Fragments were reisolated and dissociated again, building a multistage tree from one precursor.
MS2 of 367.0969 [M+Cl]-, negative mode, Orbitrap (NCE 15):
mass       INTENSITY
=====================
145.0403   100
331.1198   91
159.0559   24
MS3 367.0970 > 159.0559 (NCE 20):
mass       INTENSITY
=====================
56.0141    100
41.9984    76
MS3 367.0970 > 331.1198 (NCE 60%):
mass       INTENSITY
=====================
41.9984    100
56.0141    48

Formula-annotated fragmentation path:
C19H16ClN4O2- -(C10H9ClN2O)-> C9H7N2O-
C19H16ClN4O2- -(ClH)-> C19H15N4O2-
{"formula": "C19H16N4O2", "smiles": "CC(Cc1nc(-c2ccccc2)no1)NC(=O)c1cccc(C#N)c1"}
